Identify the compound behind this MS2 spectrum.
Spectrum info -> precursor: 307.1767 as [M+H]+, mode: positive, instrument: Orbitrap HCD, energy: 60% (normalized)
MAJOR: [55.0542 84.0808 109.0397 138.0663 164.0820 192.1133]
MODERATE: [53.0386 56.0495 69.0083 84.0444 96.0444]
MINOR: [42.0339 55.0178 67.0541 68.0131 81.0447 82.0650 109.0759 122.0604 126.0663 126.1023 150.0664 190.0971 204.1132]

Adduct [M+H]+ -> M = 307.1767 - 1.0073 = 306.1694 Da
Formula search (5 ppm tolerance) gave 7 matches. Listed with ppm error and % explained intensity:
C15H22N4O3 +0.8 ppm, 100%
C10H23ClN8O +3.6 ppm, 55%
C9H23N8O2P +4.1 ppm, 89%
The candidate C15H22N4O3 wins on explained fragment intensity; error +0.8 ppm, RDBE 7.
Peak-by-peak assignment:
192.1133 C10H14N3O+, loss of C5H9NO2
164.0820 C8H10N3O+, loss of C7H13NO2
109.0397 C5H5N2O+, loss of C10H18N2O2
84.0808 C5H10N+, loss of C10H13N3O3; tetrahydropyridinium (piperidine type)
55.0542 C4H7+, loss of C11H16N4O3
Product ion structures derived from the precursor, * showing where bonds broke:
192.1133 *C1CCCN(c2nc(C)cc(=O)[nH]2)C1
109.0397 *c1nc(C)cc(=O)[nH]1
84.0808 *C1CCCN(*)C1
55.0542 *CC1CC1
Confirmed: C1(COC(=O)NC2CCCN(c3nc(C)cc(=O)[nH]3)C2)CC1 (C15H22N4O3).
